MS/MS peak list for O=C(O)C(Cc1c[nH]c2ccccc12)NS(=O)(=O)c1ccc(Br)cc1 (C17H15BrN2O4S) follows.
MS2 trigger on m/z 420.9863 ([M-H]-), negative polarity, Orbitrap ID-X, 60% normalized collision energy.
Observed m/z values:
LARGE: 78.918 [Br-]
MEDIUM: 142.065 [C10H8N-]; 170.944; 218.910 [C6H4BrO2S-]; 233.921
SMALL: 96.929
